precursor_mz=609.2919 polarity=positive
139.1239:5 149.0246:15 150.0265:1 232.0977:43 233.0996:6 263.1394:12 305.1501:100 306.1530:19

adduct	[2M+H]+
formula	C16H20N2O4
smiles	CC(=O)N(C)C1CCN(C(=O)c2ccc(C(=O)O)cc2)CC1
instrument	Bruker timsTOF Pro 2
collision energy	40 eV
ccs	239.9
